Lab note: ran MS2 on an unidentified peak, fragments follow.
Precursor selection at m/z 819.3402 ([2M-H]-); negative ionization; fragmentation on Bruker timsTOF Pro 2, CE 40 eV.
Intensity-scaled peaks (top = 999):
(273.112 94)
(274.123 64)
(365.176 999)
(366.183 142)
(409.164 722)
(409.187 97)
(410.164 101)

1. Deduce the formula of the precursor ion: C50H43N8O4-
2. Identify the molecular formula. C25H22N4O2
3. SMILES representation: Cn1cnc(C=C2CN(Cc3ccccc3)Cc3c2nc2ccccc2c3C(=O)O)c1
4. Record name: 2-benzyl-4-[(1-methyl-1H-imidazol-4-yl)methylidene]-1H,2H,3H,4H-benzo[b]1,6-naphthyridine-10-carboxylic acid
